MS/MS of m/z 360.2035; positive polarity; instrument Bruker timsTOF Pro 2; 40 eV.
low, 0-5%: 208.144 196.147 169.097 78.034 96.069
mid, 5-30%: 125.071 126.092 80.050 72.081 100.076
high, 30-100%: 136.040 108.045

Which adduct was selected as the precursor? [M+H]+
Candidate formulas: C18H25N5O3 (+1.3 ppm), C14H29F3N3O2P (+3.5 ppm), C10H26FN7O6 (+9.4 ppm); 40 CHNOPSFCl formulas within 10 ppm
Suggest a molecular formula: C18H25N5O3
Product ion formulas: 208.144 C11H18N3O+; 136.040 C7H6NO2+; 126.092 C7H12NO+; 125.071 C6H9N2O+; 108.045 C6H6NO+; 100.076 C5H10NO+; 80.050 C5H6N+; 72.081 C4H10N+
Structural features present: amide, tertiary amine, pyridine, morpholine, pyrazole
Which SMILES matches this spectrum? CCN1CCOC(CNC(=O)Cn2ccccc2=O)C1c1ccnn1C
